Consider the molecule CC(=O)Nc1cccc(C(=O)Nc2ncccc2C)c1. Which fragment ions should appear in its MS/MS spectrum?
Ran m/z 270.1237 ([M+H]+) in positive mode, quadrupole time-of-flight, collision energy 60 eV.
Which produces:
m=65.039 h=36
m=77.039 h=14 C6H5+
m=79.054 h=15 C6H7+
m=92.050 h=100 C6H6N+
m=93.034 h=8
m=102.034 h=7 C7H4N+
m=106.065 h=12 C7H8N+
m=134.061 h=17 C8H8NO+
